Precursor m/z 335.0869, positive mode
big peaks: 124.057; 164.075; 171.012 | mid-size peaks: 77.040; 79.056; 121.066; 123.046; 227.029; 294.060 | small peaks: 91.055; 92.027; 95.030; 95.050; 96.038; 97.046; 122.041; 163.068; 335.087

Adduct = [M+H]+
Formula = C16H15FN2O3S
Smiles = COc1ccccc1S(=O)(=O)N(CCC#N)c1ccc(F)cc1
Name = N-(2-cyanoethyl)-N-(4-fluorophenyl)-2-methoxybenzene-1-sulfonamide
Instrument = Bruker timsTOF Pro 2
Collision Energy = stepped 20/40/60 eV
Ccs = 177.6
